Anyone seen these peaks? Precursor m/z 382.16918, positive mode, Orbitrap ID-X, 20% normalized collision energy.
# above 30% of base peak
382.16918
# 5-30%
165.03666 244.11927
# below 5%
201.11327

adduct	[M+H]+
neutral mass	381.1623
formula	C20H23N5OS
fragments	244.11927 C12H14N5O+; 165.03666 C9H9OS+
smiles	O=C(NC1CCN(c2nnc3ccccn23)CC1)c1cc2c(s1)CCCC2
name	N-(1-{[1,2,4]TRIAZOLO[4,3-A]PYRIDIN-3-YL}PIPERIDIN-4-YL)-4,5,6,7-TETRAHYDRO-1-BENZOTHIOPHENE-2-CARBOXAMIDE
